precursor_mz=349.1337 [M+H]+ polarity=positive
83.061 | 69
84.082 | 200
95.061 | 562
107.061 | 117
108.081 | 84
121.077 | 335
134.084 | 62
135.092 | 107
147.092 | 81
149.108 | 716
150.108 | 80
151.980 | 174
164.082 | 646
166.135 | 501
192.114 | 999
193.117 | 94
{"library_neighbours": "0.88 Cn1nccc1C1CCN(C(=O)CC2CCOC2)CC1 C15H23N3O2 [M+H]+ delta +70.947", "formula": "C16H20N4O3S", "fragments": "192.114 C10H14N3O+, 166.135 C9H16N3+, 164.082 C8H10N3O+, 151.980 C6H2NO2S+, 149.108 C9H13N2+, 121.077 C7H9N2+, 95.061 C5H7N2+, 84.082 C5H10N+", "diagnostic_ions": "84.082 = tetrahydropyridinium (piperidine type)", "groups": "ester; methoxy; urea; piperidine; thiophene; pyrazole", "smiles": "COC(=O)c1csc(NC(=O)N2CCC(c3ccnn3C)CC2)c1", "instrument": "Bruker timsTOF Pro 2", "collision_energy": "40 eV", "ccs": "172.4"}
